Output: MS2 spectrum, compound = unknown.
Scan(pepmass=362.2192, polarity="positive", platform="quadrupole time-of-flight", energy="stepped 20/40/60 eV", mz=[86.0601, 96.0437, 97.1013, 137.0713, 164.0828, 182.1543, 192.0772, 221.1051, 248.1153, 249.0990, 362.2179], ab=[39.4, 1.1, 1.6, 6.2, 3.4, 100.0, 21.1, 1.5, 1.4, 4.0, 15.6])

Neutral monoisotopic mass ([M+H]+): 362.2192 - 1.0073 = 361.2119 Da
Only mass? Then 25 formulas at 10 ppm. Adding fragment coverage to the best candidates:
C18H27N5O3 +1.5 ppm, 100%
C16H29F2N5S +2.1 ppm, 98%
C13H28ClN9O +3.8 ppm, 100%
C16H26F3N5O +8.2 ppm, 96%
C13H25F2N9O -8.6 ppm, 98%
Equal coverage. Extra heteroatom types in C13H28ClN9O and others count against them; C18H27N5O3 stands (+1.5 ppm, RDBE 8).
Major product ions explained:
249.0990 C11H13N4O3+, loss of C7H15N
192.0772 C9H10N3O2+, loss of C9H18N2O
182.1543 C11H20NO+, loss of C7H8N4O2
86.0601 C4H8NO+, loss of C14H20N4O2
Observed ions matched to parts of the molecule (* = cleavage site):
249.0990 *C(=O)CCCn1cnc2c1c(=O)n(C)c(=O)n2C
182.1543 *CCCC(=O)NC1CCCCCC1
86.0601 *CCCC(=O)N*
Annotation: Cn1c(=O)c2c(ncn2CCCC(=O)NC2CCCCCC2)n(C)c1=O, C18H27N5O3
